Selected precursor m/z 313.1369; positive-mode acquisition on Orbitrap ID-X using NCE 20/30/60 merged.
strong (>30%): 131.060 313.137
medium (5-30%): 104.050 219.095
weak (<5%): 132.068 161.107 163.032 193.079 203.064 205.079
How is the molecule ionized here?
[M+H]+
Determine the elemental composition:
C18H20N2OS
Putative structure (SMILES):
Cc1cccc(OCCCSCc2nc3ccccc3[nH]2)c1
